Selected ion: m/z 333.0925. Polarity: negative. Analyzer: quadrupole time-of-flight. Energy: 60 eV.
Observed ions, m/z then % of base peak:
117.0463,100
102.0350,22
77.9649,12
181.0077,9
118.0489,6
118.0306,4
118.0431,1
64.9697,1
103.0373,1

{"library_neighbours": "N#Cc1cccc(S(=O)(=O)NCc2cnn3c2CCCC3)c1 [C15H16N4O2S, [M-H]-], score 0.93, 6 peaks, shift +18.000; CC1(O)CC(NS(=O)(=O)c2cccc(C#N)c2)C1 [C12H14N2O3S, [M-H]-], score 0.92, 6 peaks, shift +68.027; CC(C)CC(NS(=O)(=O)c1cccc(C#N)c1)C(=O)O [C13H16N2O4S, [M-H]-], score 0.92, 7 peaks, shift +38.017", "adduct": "[M-H]-", "neutral_mass": "334.0987", "formula": "C16H18N2O4S", "fragments": "181.0077 C7H5N2O2S-; 102.0350 C7H4N-; 77.9649 NO2S-", "smiles": "O=S(=O)(c1ccccc1C#N)N1CCC(C2(C(=O)O)CC2)CC1"}
